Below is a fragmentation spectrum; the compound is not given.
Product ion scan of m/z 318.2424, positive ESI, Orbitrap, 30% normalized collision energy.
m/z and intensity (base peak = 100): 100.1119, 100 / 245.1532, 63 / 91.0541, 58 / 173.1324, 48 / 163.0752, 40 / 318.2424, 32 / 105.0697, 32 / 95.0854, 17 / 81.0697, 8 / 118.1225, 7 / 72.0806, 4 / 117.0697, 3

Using [M+H]+, the arithmetic 318.2424 - 1.0073 gives 317.2351 Da for M.
Mass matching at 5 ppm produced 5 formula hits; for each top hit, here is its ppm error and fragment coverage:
C20H31NO2 -1.1 ppm, 100%
C15H32ClN5 +1.6 ppm, 34%
C13H31N7S -3.3 ppm, 34%
C13H28FN7O +3.7 ppm, 36%
C17H32FNO3 -4.7 ppm, 36%
No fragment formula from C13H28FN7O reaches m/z 163.0752, yet C20H31NO2 explains it as C10H11O2+.
Assigned: C20H31NO2; ppm error -1.1; rings + double bonds 6.
Here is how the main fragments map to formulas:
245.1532 C16H21O2+, loss of diethylamine (C4H11N)
173.1324 C13H17+, loss of C7H15NO2
163.0752 C10H11O2+, loss of C10H21N
105.0697 C8H9+, loss of C12H23NO2
100.1119 C6H14N+, loss of C14H18O2
95.0854 C7H11+, loss of C13H21NO2
91.0541 C7H7+, loss of C13H25NO2; benzyl/tropylium
Cleaved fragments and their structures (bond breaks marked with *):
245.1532 *CCOC(=O)C(c1ccccc1)C1CCCCC1
173.1324 *C(c1ccccc1)C1CCCCC1
163.0752 *CCOC(=O)C(*)c1ccccc1
100.1119 *CCN(CC)CC
What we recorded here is drofenine, with formula C20H31NO2 and SMILES CCN(CC)CCOC(=O)C(c1ccccc1)C1CCCCC1.
